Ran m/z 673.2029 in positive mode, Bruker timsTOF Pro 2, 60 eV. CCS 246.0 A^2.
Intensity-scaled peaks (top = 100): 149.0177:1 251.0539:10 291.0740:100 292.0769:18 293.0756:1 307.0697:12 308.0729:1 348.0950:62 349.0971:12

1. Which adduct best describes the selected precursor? [2M+Na]+
2. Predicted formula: C17H15N3O4
3. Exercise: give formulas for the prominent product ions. 348.0950 C17H15N3NaO4+
4. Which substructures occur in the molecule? ester; benzene ring
5. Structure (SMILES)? Cc1nonc1COC(=O)c1nc(-c2ccccc2)oc1C1CC1
